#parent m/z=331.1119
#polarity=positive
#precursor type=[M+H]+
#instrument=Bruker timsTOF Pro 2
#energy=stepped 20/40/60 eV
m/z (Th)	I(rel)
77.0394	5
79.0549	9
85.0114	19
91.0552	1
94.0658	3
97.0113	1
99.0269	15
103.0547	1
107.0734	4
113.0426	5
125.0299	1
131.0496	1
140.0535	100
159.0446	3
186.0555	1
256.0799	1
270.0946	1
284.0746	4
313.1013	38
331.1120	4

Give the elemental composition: C17H18N2O3S
Structural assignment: CC(C)c1csc(CNC(=O)c2oc3ccccc3c2CO)n1
